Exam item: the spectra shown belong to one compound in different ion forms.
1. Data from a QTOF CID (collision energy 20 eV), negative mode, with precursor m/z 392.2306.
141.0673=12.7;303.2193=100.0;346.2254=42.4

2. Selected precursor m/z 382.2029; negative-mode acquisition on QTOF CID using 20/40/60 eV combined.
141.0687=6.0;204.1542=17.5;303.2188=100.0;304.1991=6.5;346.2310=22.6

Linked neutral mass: 347.2324 from 392.2306 as [M+HCOO]-; 347.2335 from 382.2029 as [M+Cl]-
Q: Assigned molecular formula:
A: C18H29N5O2
Q: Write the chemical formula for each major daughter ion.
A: from the [M+HCOO]- precursor, 346.2254 C18H28N5O2-, 303.2193 C17H27N4O-, 141.0673 C6H9N2O2-
Q: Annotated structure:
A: C1CCN(c2ncc(NC(=O)C(CCC)NC(N)=O)cc2C)C(C)C1
